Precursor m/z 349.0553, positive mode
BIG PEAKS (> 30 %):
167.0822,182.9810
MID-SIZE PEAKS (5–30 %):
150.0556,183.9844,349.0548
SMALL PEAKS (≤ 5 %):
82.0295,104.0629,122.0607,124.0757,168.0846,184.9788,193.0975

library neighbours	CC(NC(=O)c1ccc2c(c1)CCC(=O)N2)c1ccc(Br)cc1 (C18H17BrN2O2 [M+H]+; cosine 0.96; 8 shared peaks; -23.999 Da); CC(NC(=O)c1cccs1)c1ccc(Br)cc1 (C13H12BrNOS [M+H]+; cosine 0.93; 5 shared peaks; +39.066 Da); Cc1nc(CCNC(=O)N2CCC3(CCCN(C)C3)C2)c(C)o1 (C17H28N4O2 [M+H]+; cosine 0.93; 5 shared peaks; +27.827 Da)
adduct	[M+H]+
formula	C16H17BrN2O2
fragments	182.9810 C8H8Br+; 167.0822 C8H11N2O2+; 150.0556 C8H8NO2+; 122.0607 C7H8NO+; 82.0295 C4H4NO+
groups	amide, benzene ring, aryl bromide
smiles	Cc1cc(C2(C(=O)NC(C)c3ccc(Br)cc3)CC2)on1
instrument	Bruker timsTOF Pro 2
collision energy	20 eV
ccs	175.8
